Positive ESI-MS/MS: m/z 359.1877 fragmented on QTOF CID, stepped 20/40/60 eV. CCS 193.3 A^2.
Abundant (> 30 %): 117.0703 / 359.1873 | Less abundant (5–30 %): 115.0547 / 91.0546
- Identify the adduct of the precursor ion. [M+H]+
- Candidate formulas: C22H22N4O (+3.0 ppm), C12H20F2N10O (+4.1 ppm), C22H30S2 (+4.3 ppm); 58 CHNOPSFCl formulas within 10 ppm
- Write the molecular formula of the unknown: C22H22N4O
- What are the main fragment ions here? 117.0703 C9H9+; 115.0547 C9H7+; 91.0546 C7H7+
- Informative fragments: 91.0546 = benzyl/tropylium
- Annotation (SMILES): C=Cc1ccc(Cn2c(=O)n3nc(CC(C)C)nc3c3ccccc32)cc1
- So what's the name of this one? 6-[(4-ethenylphenyl)methyl]-2-(2-methylpropyl)-5H,6H-[1,2,4]triazolo[1,5-c]quinazolin-5-one
